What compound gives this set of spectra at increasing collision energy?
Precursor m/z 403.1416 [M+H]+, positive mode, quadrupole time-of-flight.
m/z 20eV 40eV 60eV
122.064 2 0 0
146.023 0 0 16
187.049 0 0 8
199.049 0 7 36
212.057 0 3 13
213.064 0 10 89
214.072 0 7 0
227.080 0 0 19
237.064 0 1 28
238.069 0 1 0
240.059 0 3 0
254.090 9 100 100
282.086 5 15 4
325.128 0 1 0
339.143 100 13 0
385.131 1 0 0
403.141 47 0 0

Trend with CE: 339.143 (C16H18F3N4O+) dominant early, 254.090 (C12H11F3N3+) dominant late.
{"fragments": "339.143 C16H18F3N4O+; 282.086 C13H11F3N3O+; 254.090 C12H11F3N3+; 237.064 C12H8F3N2+", "formula": "C17H21F3N4O2S", "smiles": "Cc1nn(-c2ccc(C(F)(F)F)cn2)c(C)c1CC(=O)NCC(C)S(C)=O"}
